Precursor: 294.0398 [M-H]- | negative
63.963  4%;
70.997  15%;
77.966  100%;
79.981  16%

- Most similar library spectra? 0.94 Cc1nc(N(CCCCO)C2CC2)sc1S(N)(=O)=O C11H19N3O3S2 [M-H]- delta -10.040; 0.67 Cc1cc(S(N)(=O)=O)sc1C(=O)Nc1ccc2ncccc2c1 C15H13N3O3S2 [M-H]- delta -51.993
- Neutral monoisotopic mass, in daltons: 295.0461
- Candidate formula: C9H14FN3O3S2
- Annotate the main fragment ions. 79.981 H2NO2S-; 77.966 NO2S-; 63.963 O2S-
- Groups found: alcohol; sulfonamide; pyrrolidine; thiazole
- Structure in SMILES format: Cc1nc(N2CC(F)CC2CO)sc1S(N)(=O)=O
- Which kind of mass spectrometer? Bruker timsTOF Pro 2
- Energy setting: 60 eV
- Collision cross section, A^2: 165.9
